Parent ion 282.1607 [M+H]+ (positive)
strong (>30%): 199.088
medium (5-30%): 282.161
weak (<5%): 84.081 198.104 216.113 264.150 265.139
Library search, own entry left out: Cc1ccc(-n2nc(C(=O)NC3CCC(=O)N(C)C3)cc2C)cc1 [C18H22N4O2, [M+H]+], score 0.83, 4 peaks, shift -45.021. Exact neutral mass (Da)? 281.1528. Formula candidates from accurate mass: C17H19N3O (+2.2 ppm), C7H17F2N9O (+3.6 ppm), C13H25ClFNO2 (-8.4 ppm); 15 CHNOPSFCl formulas within 10 ppm. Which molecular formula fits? C17H19N3O. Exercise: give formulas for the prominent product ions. 199.088 C12H11N2O+, 84.081 C5H10N+. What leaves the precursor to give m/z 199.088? C5H9N. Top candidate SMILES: Cc1ccc(-c2cc(C(=O)N3CC4(CC4)C3)n[nH]2)c(C)c1. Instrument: Bruker timsTOF Pro 2. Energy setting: 20 eV. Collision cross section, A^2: 172.4.
